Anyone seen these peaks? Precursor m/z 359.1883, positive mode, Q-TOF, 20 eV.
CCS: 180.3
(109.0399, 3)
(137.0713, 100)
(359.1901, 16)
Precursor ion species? [M+H]+
Formulas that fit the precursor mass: C20H27N2O2P (0.0 ppm), C19H23FN4O2 (+1.4 ppm), C15H28F2O7 (+2.0 ppm), C15H29ClF2N2O3 (-6.8 ppm), C21H26O5 (+8.4 ppm); 62 CHNOPSFCl formulas within 10 ppm
Based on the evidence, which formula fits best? C19H23FN4O2
Seeing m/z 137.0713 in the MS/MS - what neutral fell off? C12H15FN2O
What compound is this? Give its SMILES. CCn1ncc(C(=O)N2CCCN(C(=O)c3ccc(F)cc3)CC2)c1C
Compound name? 1-(1-ethyl-5-methyl-1H-pyrazole-4-carbonyl)-4-(4-fluorobenzoyl)-1,4-diazepane
